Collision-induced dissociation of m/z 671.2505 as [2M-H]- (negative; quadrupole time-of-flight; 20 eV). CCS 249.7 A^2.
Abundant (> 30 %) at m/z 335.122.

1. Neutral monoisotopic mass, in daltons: 336.1297
2. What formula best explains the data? C14H19F3N2O4
3. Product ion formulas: 335.122 C14H18F3N2O4-
